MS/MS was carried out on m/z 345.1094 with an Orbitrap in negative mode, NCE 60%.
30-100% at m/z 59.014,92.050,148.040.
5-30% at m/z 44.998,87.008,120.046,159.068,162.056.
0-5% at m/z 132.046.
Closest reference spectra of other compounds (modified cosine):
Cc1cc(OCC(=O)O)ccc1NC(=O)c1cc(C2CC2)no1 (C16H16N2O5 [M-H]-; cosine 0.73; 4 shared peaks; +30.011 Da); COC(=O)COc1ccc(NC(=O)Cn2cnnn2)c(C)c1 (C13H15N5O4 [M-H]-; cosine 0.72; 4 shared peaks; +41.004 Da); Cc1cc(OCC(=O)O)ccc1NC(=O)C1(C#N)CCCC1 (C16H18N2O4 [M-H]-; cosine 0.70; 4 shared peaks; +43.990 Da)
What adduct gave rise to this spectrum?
[M+HCOO]-
Candidate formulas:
C16H16N2O4 (+0.6 ppm), C14H18F2N2OS (+1.4 ppm), C11H19F3N2O2S (-2.5 ppm), C8H20N4O6S (+2.8 ppm), C13H23ClF2OS (-4.7 ppm); 21 CHNOPSFCl formulas within 5 ppm
MolecularFormula:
C16H16N2O4
Which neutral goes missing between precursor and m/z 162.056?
C8H9NO4
double_bond_equivalents:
10
Report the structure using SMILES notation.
O=C(Nc1ccccc1)C(O)C(O)C(=O)Nc1ccccc1
